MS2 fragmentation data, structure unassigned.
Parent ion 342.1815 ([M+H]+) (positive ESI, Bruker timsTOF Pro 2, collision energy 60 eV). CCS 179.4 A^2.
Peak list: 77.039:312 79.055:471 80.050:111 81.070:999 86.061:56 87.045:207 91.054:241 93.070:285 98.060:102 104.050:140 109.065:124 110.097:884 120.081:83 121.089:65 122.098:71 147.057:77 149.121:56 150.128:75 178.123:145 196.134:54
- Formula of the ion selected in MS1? C19H24N3O3+
- m/z 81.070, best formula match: C6H9+
- Any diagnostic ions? 77.039 = phenyl
- Give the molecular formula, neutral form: C19H23N3O3
- Index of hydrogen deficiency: 10
- Structure, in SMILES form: O=C(O)CCCN1CC2CCCC2(c2nc(-c3ccccc3)no2)C1
- What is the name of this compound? 4-[(3aS,6aS)-3a-(3-phenyl-1,2,4-oxadiazol-5-yl)-octahydrocyclopenta[c]pyrrol-2-yl]butanoic acid
